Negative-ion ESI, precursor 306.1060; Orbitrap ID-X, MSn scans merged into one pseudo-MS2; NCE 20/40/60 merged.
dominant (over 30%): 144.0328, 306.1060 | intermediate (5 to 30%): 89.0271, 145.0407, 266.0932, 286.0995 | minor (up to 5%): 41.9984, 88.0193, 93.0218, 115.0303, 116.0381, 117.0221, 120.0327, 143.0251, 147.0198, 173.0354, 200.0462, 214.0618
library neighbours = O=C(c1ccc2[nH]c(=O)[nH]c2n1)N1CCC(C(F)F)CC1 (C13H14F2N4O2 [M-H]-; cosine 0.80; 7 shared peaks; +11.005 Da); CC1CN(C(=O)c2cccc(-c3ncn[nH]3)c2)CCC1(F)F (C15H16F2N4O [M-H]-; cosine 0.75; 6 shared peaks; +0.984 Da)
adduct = [M-H]-
neutral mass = 307.1132
candidate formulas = C15H15F2N3O2 (+0.1 ppm), C10H21N5O2S2 (-1.3 ppm), C18H17N3S (-3.4 ppm), C12H16F3N3O3 (-3.6 ppm), C11H22N3O3PS (+4.3 ppm); 20 CHNOPSFCl formulas within 5 ppm
formula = C15H15F2N3O2
fragments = 286.0995 C15H13FN3O2-, 266.0932 C15H12N3O2-, 173.0354 C9H5N2O2-, 145.0407 C8H5N2O-, 144.0328 C8H4N2O-
smiles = O=C(c1ccc2c(=O)[nH]cnc2c1)N1CCC(C(F)F)CC1
